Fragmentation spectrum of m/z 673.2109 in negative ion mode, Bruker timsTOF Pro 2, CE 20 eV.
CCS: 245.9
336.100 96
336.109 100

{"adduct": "[2M-H]-", "neutral_mass": "337.1096", "formula": "C15H19N3O4S"}
